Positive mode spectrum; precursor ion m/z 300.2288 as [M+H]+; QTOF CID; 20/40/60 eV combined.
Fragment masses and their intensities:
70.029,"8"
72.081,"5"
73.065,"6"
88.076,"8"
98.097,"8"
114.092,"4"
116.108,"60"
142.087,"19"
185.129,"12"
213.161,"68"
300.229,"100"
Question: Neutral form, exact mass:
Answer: 299.2209
Question: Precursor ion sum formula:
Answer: C15H30N3O3+
Question: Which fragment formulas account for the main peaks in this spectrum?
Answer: 213.161 C11H21N2O2+, 185.129 C9H17N2O2+, 142.087 C7H12NO2+, 116.108 C6H14NO+, 70.029 C3H4NO+
Question: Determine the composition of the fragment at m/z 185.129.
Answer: C9H17N2O2+
Question: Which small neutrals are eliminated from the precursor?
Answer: C4H9NO (morpholine) to 213.161
Question: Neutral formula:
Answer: C15H29N3O3
Question: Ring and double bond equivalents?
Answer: 3
Question: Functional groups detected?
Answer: tertiary amine, urea, morpholine
Question: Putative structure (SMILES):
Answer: CC1(C)CN(C(=O)NCC(C)(C)N2CCOCC2)CCO1
